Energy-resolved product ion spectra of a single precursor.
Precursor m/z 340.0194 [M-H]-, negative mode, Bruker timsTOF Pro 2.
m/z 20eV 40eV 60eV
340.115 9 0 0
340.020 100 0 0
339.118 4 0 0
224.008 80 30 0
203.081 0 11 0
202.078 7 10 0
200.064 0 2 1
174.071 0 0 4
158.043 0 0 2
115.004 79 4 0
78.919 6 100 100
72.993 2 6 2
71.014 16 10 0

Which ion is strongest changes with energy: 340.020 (C14H15BrNO4-) at the low end, 78.919 (Br-) at the high end.
FORMULA	C14H16BrNO4
SMILES	CC1(C)CN(C(=O)COCC(=O)O)c2ccc(Br)cc21
